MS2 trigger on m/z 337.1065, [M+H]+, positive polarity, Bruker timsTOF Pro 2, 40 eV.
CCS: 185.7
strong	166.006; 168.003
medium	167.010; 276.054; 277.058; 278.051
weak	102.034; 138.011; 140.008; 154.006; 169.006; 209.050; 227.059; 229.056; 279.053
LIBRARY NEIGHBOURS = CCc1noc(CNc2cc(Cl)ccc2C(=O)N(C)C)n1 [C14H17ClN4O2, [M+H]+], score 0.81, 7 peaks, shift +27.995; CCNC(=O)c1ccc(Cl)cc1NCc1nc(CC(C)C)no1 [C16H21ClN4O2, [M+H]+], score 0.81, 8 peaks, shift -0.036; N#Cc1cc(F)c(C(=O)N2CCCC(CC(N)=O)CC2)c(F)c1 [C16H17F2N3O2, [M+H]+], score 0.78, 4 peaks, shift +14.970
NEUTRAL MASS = 336.0989
CANDIDATE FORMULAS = C15H17ClN4O3 (+0.9 ppm), C11H18F2N6S2 (-3.0 ppm), C11H10F2N10O (-4.4 ppm), C16H20N2O2S2 (+7.7 ppm), C11H21N4O4PS (-8.6 ppm); 92 CHNOPSFCl formulas within 10 ppm
FORMULA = C15H17ClN4O3
NAME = 2-chloro-4-{[(5-cyclopropyl-1,2,4-oxadiazol-3-yl)methyl]amino}-N-(2-hydroxyethyl)benzamide
SMILES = O=C(NCCO)c1ccc(NCc2noc(C3CC3)n2)cc1Cl
